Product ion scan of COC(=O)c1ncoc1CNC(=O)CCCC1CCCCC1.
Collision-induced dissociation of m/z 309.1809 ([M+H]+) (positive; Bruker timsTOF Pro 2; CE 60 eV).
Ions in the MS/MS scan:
77.0396 : 71 = C6H5+ | 79.0552 : 72 = C6H7+ | 81.0713 : 33 = C6H9+ | 82.0300 : 35 = C4H4NO+ | 91.0553 : 61 = C7H7+ | 93.0707 : 78 = C7H9+ | 96.0088 : 21 = C4H2NO2+ | 97.0406 : 35 = C4H5N2O+ | 105.0707 : 14 = C8H9+ | 107.0869 : 23 = C8H11+ | 108.0089 : 11 = C5H2NO2+ | 110.0245 : 100 = C5H4NO2+ | 112.0403 : 28 = C5H6NO2+ | 125.0354 : 61 = C5H5N2O2+ | 135.1173 : 13 = C10H15+ | 140.0347 : 47 = C6H6NO3+
CCS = 177.7
